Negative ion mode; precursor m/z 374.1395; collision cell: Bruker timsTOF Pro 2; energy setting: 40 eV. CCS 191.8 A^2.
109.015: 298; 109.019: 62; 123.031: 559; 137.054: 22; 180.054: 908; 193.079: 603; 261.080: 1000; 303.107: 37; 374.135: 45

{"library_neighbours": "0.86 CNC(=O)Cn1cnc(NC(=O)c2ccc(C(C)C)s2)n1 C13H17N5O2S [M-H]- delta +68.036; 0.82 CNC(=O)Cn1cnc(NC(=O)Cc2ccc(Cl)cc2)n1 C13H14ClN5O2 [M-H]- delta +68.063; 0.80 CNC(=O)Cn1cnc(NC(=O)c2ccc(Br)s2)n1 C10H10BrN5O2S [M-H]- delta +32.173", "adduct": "[M-H]-", "neutral_mass": "375.1462", "candidate_formulas": "C18H22ClN5O2 (+1.5 ppm), C16H26NO7P (+5.6 ppm), C14H28F2NO4PS (+6.1 ppm); 90 CHNOPSFCl formulas within 10 ppm", "formula": "C18H22ClN5O2", "groups": "amide, benzene ring, aryl chloride", "smiles": "CNC(=O)Cn1cnc(NC(=O)C2(c3cccc(Cl)c3)CCCCC2)n1"}
